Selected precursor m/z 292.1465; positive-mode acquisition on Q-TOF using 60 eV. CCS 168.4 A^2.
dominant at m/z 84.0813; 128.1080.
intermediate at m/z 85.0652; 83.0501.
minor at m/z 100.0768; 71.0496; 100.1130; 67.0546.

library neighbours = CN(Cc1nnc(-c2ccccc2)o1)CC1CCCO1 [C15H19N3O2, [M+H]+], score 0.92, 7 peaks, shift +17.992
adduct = [M+H]+
formula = C15H18FN3O2
fragments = 128.1080 C7H14NO+, 100.0768 C5H10NO+, 85.0652 C5H9O+, 84.0813 C5H10N+, 83.0501 C5H7O+
groups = tertiary amine; benzene ring; aryl fluoride
smiles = CN(Cc1nc(-c2ccccc2F)no1)CC1CCCO1
